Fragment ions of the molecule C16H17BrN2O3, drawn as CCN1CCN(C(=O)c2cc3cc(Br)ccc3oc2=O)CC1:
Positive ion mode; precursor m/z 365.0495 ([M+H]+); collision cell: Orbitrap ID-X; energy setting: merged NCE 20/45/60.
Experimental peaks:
+++ [over 30%]: m/z 249.9503, 268.9449, 365.0496
++ [5 to 30%]: m/z 72.0807, 113.1074, 166.9493, 206.9553, 222.9394, 293.9767, 322.0078
+ [up to 5%]: m/z 44.0495, 56.0495, 84.0808, 171.0318, 250.9348, 319.9921
